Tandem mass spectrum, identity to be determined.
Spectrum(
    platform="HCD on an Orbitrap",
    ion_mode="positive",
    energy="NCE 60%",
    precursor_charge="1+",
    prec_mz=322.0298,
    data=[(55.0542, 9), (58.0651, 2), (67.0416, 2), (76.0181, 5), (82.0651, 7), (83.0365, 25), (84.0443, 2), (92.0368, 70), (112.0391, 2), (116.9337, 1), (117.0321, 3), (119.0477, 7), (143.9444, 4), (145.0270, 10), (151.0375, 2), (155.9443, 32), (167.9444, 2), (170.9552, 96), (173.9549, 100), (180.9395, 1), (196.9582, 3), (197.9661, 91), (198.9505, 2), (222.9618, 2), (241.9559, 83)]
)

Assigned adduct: [M+H]+. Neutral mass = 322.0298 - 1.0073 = 321.0225 Da.
Elemental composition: C12H12BrN5O, 0.0 ppm, RDBE 9.
Fragment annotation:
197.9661 C6H5BrN3+, loss of C6H8N2O
145.0270 C7H3N3O+, loss of C5H10BrN2
92.0368 C5H4N2+, loss of C7H9BrN3O
83.0365 C4H5NO+, loss of C8H8BrN4
55.0542 C4H7+, loss of C8H6BrN5O
Candidate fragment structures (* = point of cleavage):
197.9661 *c1nnc2ccc(Br)cn12
145.0270 *C(=O)c1nnc2ccc(*)cn12
83.0365 *C(=O)NC(*)CC
55.0542 *CC(*)CC
Annotation: CCC(CC#N)NC(=O)c1nnc2ccc(Br)cn12, C12H12BrN5O
Note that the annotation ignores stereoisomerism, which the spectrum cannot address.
